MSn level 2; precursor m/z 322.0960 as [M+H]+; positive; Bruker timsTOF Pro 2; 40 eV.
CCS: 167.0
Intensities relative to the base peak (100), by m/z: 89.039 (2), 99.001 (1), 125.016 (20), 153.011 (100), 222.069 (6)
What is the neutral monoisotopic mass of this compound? 321.0880. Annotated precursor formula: C15H17ClN3O3+. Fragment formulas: 222.069 C12H13ClNO+, 153.011 C8H6ClO+, 125.016 C7H6Cl+. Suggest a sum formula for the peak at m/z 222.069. C12H13ClNO+. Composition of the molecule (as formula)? C15H16ClN3O3. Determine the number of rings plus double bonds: 9. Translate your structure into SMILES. Cc1ccc(C(=O)NC2COCC2Oc2cn[nH]c2)c(Cl)c1.
